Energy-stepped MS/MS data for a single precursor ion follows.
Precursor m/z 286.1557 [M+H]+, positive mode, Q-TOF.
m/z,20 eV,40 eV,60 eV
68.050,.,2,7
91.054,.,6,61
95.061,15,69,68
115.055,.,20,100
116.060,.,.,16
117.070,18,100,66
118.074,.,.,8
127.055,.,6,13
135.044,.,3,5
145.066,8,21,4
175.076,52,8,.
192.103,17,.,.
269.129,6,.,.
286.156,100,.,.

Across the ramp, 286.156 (C16H20N3O2+) is the base peak at the low end and 115.055 (C9H7+) at the high end.
- Assign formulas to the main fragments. 192.103 C11H14NO2+, 175.076 C11H11O2+, 145.066 C10H9O+, 127.055 C10H7+, 117.070 C9H9+, 115.055 C9H7+, 95.061 C5H7N2+, 91.054 C7H7+
- Predicted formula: C16H19N3O2
- Structure, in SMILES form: c1(C)c[nH]nc1CN1CCCC1c1ccc2c(c1)OCO2
